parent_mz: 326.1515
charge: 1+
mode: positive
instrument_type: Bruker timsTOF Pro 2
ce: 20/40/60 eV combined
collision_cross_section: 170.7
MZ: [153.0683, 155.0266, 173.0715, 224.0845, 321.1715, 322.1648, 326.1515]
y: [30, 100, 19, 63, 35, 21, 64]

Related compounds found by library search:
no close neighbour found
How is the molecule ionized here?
[M+H]+
Possible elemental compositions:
C17H24ClNO3 (-0.8 ppm), C13H25F2N3S2 (-4.8 ppm), C15H23N3O3S (-5.5 ppm); 36 CHNOPSFCl formulas within 10 ppm
Suggest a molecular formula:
C17H24ClNO3
Which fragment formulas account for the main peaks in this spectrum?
224.0845 C12H15ClNO+; 155.0266 C8H8ClO+
Exam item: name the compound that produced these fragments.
3-{1-[(2-chloro-5-methoxyphenyl)methyl]pyrrolidin-2-yl}oxan-4-ol
Any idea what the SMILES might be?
COc1ccc(Cl)c(CN2CCCC2C2COCCC2O)c1
